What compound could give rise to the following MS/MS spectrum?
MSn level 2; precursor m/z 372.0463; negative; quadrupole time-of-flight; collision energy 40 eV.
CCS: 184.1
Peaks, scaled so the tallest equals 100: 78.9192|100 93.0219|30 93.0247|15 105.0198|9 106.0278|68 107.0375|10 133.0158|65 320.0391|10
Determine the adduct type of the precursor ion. [M-H]-. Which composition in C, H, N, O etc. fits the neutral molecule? C16H16BrN5O. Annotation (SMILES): N#Cc1ncn(CC(=O)N2CCC(c3ccccc3Br)CC2)n1.
